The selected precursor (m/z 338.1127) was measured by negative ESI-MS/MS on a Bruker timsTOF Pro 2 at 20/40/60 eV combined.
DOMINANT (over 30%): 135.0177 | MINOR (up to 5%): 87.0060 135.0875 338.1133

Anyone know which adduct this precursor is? [M-H]-. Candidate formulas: C12H22ClN3O6 (+0.8 ppm), C16H16F3N3O2 (+1.5 ppm), C15H24Cl2FNO2 (+9.3 ppm); 64 CHNOPSFCl formulas within 10 ppm. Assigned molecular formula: C16H16F3N3O2. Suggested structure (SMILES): CC1(NC(=O)c2ccc(Cn3ccc(C(F)(F)F)n3)cc2)COC1.
